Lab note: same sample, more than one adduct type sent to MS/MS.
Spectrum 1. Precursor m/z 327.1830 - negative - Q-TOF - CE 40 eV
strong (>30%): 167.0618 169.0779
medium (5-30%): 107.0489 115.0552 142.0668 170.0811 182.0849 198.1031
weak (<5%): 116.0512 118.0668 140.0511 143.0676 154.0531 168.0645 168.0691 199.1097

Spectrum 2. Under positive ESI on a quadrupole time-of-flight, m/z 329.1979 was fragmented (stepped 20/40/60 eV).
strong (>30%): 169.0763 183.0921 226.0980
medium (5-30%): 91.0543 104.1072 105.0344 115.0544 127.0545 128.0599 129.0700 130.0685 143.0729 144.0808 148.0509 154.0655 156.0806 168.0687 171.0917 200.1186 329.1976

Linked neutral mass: 328.1903 from 327.1830 as [M-H]-; 328.1906 from 329.1979 as [M+H]+
Formula	C18H24N4O2
Fragments	from the [M+H]+ precursor, 226.0980 C13H12N3O+, 200.1186 C12H14N3+, 183.0921 C12H11N2+, 171.0917 C11H11N2+, 169.0763 C11H9N2+
Smiles	CCC(COC)NC(=O)N1CCc2[nH]cnc2C1c1ccccc1
